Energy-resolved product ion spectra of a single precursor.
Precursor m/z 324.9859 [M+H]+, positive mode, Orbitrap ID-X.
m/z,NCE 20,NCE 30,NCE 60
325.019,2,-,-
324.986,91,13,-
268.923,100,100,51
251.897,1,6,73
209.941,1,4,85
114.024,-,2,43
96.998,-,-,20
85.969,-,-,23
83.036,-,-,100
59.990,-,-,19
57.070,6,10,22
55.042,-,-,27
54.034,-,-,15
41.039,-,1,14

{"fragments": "268.923 C5H6IN2OS+, 251.897 C5H3INOS+, 114.024 C4H6N2S+, 57.070 C4H9+, 41.039 C3H5+", "formula": "C9H13IN2OS", "smiles": "CCCCSc1nc(=O)c(I)c(C)[nH]1"}
